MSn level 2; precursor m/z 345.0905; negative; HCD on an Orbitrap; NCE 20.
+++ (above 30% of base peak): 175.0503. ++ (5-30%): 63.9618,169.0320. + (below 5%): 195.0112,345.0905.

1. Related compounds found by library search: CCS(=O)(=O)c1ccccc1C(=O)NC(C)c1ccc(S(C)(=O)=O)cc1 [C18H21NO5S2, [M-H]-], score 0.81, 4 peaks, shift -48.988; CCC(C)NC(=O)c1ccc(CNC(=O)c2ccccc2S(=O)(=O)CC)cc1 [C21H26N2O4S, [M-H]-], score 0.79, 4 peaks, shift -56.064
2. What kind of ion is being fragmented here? [M-H]-
3. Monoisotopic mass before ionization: 346.0987
4. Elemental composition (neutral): C17H18N2O4S
5. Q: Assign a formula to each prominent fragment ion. 175.0503 C9H7N2O2-; 169.0320 C8H9O2S-; 63.9618 O2S-
6. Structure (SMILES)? CC(=O)Nc1cccc(NC(=O)CS(=O)(=O)Cc2ccccc2)c1
